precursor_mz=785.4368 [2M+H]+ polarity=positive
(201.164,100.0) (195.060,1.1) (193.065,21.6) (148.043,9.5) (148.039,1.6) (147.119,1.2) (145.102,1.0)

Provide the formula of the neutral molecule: C21H32N2O3S. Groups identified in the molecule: amide; sulfone; tertiary amine; benzene ring. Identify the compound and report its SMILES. CC(C)(C)c1ccc(C2(NC(=O)CN3CCS(=O)(=O)CC3)CCCC2)cc1. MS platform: Bruker timsTOF Pro 2. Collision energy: 60 eV. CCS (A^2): 279.9.
